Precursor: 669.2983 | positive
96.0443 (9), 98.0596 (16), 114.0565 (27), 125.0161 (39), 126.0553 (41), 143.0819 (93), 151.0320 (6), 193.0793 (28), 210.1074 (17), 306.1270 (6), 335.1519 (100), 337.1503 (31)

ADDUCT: [2M+H]+
FORMULA: C18H23ClN2O2
SMILES: O=C1CCC(C(=O)NC2CCCC(c3cccc(Cl)c3)C2)CN1
NAME: N-[3-(3-chlorophenyl)cyclohexyl]-6-oxopiperidine-3-carboxamide
INSTRUMENT: Bruker timsTOF Pro 2
COLLISION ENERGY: 60 eV
CCS: 238.9
